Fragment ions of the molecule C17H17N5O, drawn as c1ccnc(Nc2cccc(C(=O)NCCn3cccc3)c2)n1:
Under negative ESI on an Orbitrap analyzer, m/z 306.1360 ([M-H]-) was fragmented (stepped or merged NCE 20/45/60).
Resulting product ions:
306.1359=1.00
239.0922=0.04 "C13H11N4O-"
170.0712=0.04 "C10H8N3-"
66.0343=0.67 "C4H4N-"
41.9980=0.05 "CNO-"
